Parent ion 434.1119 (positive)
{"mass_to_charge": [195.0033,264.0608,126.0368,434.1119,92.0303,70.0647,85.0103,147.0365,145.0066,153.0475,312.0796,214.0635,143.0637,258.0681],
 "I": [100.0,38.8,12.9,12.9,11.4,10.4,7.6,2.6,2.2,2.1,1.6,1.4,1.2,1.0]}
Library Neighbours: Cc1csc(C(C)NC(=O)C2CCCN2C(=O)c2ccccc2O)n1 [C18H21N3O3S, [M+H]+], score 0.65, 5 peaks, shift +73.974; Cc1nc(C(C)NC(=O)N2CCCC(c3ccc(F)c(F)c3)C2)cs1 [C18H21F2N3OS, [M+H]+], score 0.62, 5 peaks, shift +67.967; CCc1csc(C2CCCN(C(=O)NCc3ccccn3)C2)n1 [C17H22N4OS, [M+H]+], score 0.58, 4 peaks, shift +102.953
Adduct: [M+H]+
Formula: C16H21F2N5O3S2
Rdbe: 8
Smiles: Cc1nc(CCNC(=O)C2CCCN2S(=O)(=O)c2cnn(C(F)F)c2C)cs1
Name: 1-{[1-(DIFLUOROMETHYL)-5-METHYL-1H-PYRAZOL-4-YL]SULFONYL}-N-[2-(2-METHYL-1,3-THIAZOL-4-YL)ETHYL]PROLINAMIDE
Instrument: Orbitrap ID-X
Collision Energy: merged NCE 20/45/60
